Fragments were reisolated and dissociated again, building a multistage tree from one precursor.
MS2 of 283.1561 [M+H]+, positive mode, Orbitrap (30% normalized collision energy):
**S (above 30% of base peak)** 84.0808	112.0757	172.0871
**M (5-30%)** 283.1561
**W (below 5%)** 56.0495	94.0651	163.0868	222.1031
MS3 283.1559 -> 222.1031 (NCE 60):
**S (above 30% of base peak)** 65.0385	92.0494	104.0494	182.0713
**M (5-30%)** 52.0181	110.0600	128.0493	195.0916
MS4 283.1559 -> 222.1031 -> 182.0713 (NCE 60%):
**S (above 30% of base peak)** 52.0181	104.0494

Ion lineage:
C16H19N4O+ -(C2H7NO)-> C14H12N3+ -(C3H4)-> C11H8N3+
Molecular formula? C16H18N4O. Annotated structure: O=C(Nc1cnc(-c2ccccc2)nc1)C1CCNCC1. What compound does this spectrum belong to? N-(2-phenylpyrimidin-5-yl)piperidine-4-carboxamide.
